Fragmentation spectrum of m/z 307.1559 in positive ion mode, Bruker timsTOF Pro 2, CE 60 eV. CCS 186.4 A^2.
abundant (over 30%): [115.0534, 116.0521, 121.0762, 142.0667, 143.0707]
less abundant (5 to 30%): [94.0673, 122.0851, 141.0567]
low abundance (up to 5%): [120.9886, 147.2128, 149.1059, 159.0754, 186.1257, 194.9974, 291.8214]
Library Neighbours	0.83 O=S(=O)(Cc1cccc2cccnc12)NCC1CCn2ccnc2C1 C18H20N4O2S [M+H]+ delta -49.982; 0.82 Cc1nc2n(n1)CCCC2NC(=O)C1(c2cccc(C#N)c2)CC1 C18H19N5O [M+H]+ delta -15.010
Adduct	[M+H]+
Neutral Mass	306.1481
Formula	C18H18N4O
Smiles	O=C(NCc1ccc2ncccc2c1)C1CCn2cncc2C1
